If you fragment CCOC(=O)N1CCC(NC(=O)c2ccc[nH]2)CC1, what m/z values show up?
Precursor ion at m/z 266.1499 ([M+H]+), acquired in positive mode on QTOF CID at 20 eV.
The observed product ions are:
84.081 (10, C5H10N+), 94.029 (85, C5H4NO+), 112.112 (5, C7H14N+), 127.087 (100, C6H11N2O+), 128.071 (35, C6H10NO2+), 153.067 (5, C7H9N2O2+), 155.119 (3, C8H15N2O+), 156.102 (87, C8H14NO2+), 173.129 (61, C8H17N2O2+), 199.109 (9, C9H15N2O3+), 220.109 (27, C11H14N3O2+), 266.150 (3, C13H20N3O3+)
CCS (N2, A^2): 158.2
